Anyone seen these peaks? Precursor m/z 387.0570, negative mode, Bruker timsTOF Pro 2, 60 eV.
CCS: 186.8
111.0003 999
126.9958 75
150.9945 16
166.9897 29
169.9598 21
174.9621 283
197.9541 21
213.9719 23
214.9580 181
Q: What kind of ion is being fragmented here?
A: [M-H]-
Q: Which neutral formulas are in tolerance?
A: C17H10F6N2O2 (-1.0 ppm), C19H17ClN2O3S (-1.5 ppm), C15H13ClN8OS (+5.5 ppm), C11H15F3N4O6S (-5.6 ppm); 208 CHNOPSFCl formulas within 10 ppm
Q: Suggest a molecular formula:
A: C19H17ClN2O3S
Q: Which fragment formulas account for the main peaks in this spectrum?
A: 174.9621 C6H4ClO2S-; 111.0003 C6H4Cl-
Q: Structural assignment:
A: O=S(=O)(Cc1nc(C2CCCc3ccccc32)no1)c1ccc(Cl)cc1
Q: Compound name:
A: 5-[(4-chlorobenzenesulfonyl)methyl]-3-(1,2,3,4-tetrahydronaphthalen-1-yl)-1,2,4-oxadiazole
